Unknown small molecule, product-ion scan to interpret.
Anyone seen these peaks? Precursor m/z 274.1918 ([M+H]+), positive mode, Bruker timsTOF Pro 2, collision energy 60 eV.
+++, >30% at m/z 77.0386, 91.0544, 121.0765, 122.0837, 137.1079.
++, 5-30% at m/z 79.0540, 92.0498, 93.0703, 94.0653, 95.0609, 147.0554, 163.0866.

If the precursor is [M+H]+, then M = 274.1918 - 1.0073 = 273.1845 Da.
Accurate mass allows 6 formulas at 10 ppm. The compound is C16H23N3O (+1.5 ppm, 7 rings plus double bonds).
Product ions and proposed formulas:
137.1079 C8H13N2+, loss of C8H11NO
122.0837 C7H10N2+, loss of C9H14NO
121.0765 C7H9N2+, loss of C9H15NO
91.0544 C7H7+, loss of C9H17N3O
77.0386 C6H5+, loss of C10H19N3O
The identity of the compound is C12CC(C(=O)Nc3ccc(C(C)C)nc3)CC1C(N)C2, formula C16H23N3O.
